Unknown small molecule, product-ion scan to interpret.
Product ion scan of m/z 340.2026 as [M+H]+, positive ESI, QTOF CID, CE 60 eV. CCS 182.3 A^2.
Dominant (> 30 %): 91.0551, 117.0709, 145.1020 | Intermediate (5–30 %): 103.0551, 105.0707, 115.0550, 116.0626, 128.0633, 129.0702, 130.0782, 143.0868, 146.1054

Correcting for [M+H]+, the parent compound comes out at 340.2026 - 1.0073 = 339.1953 Da.
Formula: C20H25N3O2, +1.9 ppm, RDBE 10 (one of 29 candidates at 10 ppm).
Explained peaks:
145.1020 C11H13+, loss of C9H13N3O2
130.0782 C10H10+, loss of C10H16N3O2
117.0709 C9H9+, loss of C11H17N3O2
105.0707 C8H9+, loss of C12H17N3O2
91.0551 C7H7+, loss of C13H19N3O2; benzyl/tropylium
Observed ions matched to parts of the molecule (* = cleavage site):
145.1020 *C1(C)CCCc2ccccc21
130.0782 *C1(*)CCCc2ccccc21
117.0709 *CCCc1ccccc1*
105.0707 *CCc1ccccc1*
Formula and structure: C20H25N3O2; Cc1noc(C2CCN(C(=O)C3(C)CCCc4ccccc43)CC2)n1
